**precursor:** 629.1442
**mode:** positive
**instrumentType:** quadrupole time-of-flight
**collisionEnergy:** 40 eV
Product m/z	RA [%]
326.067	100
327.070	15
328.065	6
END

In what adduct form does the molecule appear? [2M+Na]+
Formula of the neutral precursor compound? C12H17NO6S
Peak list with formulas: 326.067 C12H17NNaO6S+
